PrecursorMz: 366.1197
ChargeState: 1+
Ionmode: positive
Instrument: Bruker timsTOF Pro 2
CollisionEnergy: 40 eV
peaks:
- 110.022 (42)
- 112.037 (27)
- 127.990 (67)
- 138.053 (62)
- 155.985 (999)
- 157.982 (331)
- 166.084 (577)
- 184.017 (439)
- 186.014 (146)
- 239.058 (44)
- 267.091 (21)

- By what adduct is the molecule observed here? [M+H]+
- Formula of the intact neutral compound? C15H19ClF3N3O2
- Detected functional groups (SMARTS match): amide, tertiary amine, pyridine, piperidine, trifluoromethyl, aryl chloride
- Propose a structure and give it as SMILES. CCOc1ncc(C(=O)NC2CCCN(CC(F)(F)F)C2)cc1Cl
